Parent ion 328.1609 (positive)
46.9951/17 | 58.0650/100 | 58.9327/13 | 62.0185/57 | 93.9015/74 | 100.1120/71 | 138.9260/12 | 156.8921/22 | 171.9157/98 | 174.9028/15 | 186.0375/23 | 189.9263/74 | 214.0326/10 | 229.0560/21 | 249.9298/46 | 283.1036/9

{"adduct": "[M]+", "formula": "C19H24N2OS", "smiles": "COc1ccc2c(c1)N(CC(C)CN(C)C)c1ccccc1S2", "name": "Levomepromazine", "instrument": "Orbitrap ID-X, MSn scans merged into one pseudo-MS2", "collision_energy": "NCE 20/30/40/60 merged"}
